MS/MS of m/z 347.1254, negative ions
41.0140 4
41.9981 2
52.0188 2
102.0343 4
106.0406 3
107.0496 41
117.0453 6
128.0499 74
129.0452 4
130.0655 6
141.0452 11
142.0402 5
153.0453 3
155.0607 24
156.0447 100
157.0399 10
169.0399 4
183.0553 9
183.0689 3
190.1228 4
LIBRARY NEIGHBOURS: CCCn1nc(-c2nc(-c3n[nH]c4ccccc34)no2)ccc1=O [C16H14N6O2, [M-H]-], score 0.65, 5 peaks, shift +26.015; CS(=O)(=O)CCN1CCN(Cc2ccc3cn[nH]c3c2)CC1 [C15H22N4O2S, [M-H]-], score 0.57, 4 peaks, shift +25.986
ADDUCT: [M-H]-
CANDIDATE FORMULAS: C10H20N8O4S (-0.4 ppm), C9H22ClFN6O5 (+0.7 ppm), C18H16N6O2 (-2.3 ppm), C12H21ClF4N4O (-3.8 ppm), C10H23ClF2N6OS (+4.6 ppm); 42 CHNOPSFCl formulas within 5 ppm
FORMULA: C18H16N6O2
FRAGMENTS: 156.0447 C10H6NO-; 155.0607 C10H7N2-; 141.0452 C9H5N2-; 128.0499 C9H6N-; 107.0496 C7H7O-
GROUPS: ester, benzene ring, pyridine
SMILES: c1ccccc1COC(=O)C1=C(C)Nc2nnnn2C1c1ccccn1
INSTRUMENT: Orbitrap ID-X
COLLISION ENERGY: 60% (normalized)
